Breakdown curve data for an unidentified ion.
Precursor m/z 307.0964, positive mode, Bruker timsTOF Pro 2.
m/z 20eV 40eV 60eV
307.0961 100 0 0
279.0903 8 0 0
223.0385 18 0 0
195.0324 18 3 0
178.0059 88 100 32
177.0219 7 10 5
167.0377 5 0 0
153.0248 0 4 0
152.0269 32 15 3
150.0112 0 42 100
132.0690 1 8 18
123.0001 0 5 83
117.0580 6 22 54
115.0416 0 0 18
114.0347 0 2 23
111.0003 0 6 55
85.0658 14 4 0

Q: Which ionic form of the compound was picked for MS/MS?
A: [M+H]+
Q: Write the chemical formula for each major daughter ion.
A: 223.0385 C9H8ClN4O+, 111.0003 C6H4Cl+, 85.0658 C5H9O+
Q: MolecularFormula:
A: C14H15ClN4O2
Q: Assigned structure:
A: c1(Cl)ccccc1-n1cc(C(=O)NC2(C)CCOC2)nn1
Q: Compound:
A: 1-(2-chlorophenyl)-N-(3-methyloxolan-3-yl)-1H-1,2,3-triazole-4-carboxamide
